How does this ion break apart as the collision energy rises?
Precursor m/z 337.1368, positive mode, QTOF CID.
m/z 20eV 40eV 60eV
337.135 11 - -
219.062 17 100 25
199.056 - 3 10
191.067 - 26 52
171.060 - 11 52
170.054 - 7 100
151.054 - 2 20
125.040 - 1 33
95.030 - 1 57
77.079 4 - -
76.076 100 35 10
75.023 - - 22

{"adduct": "[M+H]+", "fragments": "219.062 C13H9F2O+, 191.067 C12H9F2+, 171.060 C12H8F+, 95.030 C6H4F+, 76.076 C3H10NO+, 75.023 C6H3+", "formula": "C17H18F2N2O3", "smiles": "CC(CO)NC(=O)NCc1ccc(Oc2ccccc2F)c(F)c1"}
